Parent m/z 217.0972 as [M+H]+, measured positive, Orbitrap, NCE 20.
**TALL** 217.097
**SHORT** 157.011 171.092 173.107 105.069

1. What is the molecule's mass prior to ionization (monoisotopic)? 216.0899
2. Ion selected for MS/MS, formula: C12H13N2O2+
3. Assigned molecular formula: C12H12N2O2
4. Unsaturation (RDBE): 8
5. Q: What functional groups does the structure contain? carboxylic acid, benzene ring, pyrazole
6. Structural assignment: Cc1cc(C)n(-c2ccc(C(=O)O)cc2)n1
